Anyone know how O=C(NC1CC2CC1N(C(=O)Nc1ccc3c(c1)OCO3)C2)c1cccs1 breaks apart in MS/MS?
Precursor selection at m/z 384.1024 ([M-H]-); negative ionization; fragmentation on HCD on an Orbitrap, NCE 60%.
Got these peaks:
# dominant (above 30% of base peak)
41.9980 [CNO-]; 82.9954 [C4H3S-]; 95.0131; 108.0448 [C6H6NO-]; 136.0395 [C7H6NO2-]
# intermediate (5-30%)
65.9979; 67.0184; 68.0136 [C3H2NO-]; 90.0342 [C6H4N-]; 93.0338 [C6H5O-]; 106.0292 [C6H4NO-]; 107.0369 [C6H5NO-]; 134.0239 [C7H4NO2-]; 152.0342 [C7H6NO3-]
